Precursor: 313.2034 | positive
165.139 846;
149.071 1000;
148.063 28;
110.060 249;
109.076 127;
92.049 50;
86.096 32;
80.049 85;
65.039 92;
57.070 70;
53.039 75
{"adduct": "[M+H]+", "candidate_formulas": "C18H24N4O (+3.6 ppm), C12H26F2N4O3 (-3.8 ppm), C14H29FO6 (+4.2 ppm), C8H22F2N10O (+4.8 ppm); 9 CHNOPSFCl formulas within 5 ppm", "formula": "C18H24N4O", "precursor_ion": "C18H25N4O+", "fragments": "165.139 C10H17N2+; 149.071 C8H9N2O+; 110.060 C6H8NO+; 109.076 C6H9N2+; 65.039 C5H5+", "smiles": "Cc1cc(NC(=O)N(Cc2ccccn2)CC(C)C)cc(C)n1", "instrument": "Orbitrap ID-X, MSn scans merged into one pseudo-MS2", "collision_energy": "merged NCE 15/20/40/60"}
